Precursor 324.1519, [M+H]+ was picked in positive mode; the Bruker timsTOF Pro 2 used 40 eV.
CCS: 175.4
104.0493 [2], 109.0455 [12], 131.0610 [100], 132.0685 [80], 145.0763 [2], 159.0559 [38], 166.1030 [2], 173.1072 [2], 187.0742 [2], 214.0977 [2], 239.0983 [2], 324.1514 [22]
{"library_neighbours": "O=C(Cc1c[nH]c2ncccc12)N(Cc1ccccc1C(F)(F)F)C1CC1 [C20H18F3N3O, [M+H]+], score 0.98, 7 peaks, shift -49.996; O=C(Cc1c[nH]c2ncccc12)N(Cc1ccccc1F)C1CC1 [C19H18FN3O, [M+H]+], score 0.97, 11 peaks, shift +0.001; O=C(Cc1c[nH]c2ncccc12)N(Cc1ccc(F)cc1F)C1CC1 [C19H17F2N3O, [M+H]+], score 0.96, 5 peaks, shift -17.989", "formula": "C19H18FN3O", "fragments": "159.0559 C9H7N2O+, 132.0685 C8H8N2+, 109.0455 C7H6F+", "diagnostic_ions": "109.0455 = fluorobenzyl", "groups": "amide; benzene ring; pyridine; aryl fluoride", "smiles": "O=C(Cc1c[nH]c2ncccc12)N(Cc1cccc(F)c1)C1CC1"}
